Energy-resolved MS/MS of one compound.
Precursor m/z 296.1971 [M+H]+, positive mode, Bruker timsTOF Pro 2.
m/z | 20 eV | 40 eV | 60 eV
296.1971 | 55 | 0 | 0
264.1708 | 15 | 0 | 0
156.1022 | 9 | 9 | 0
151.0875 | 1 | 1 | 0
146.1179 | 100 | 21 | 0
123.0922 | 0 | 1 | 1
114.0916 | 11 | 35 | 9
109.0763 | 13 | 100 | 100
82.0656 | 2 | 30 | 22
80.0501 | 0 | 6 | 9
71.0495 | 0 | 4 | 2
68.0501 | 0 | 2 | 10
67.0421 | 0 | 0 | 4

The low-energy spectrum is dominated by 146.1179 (C7H16NO2+), the high-energy spectrum by 109.0763 (C6H9N2+).
Question: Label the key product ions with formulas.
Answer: 264.1708 C14H22N3O2+, 146.1179 C7H16NO2+, 114.0916 C6H12NO+, 109.0763 C6H9N2+, 82.0656 C5H8N+, 68.0501 C4H6N+
Question: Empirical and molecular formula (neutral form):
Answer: C15H25N3O3
Question: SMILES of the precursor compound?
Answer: COCC1CC(OC)CN1C(=O)CCc1c(C)n[nH]c1C
